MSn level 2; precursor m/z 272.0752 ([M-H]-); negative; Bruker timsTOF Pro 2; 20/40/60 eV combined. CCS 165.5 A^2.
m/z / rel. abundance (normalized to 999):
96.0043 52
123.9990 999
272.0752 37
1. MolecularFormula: C15H15NO2S
2. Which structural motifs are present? amide, phenol, thioether, benzene ring
3. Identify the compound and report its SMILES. CNC(=O)c1ccc(CSc2ccccc2O)cc1
